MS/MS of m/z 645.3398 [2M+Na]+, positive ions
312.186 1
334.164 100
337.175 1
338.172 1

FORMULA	C17H21N5O
FRAGMENTS	334.164 C17H21N5NaO+
INSTRUMENT	Bruker timsTOF Pro 2
COLLISION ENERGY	20/40/60 eV combined
CCS	250.5
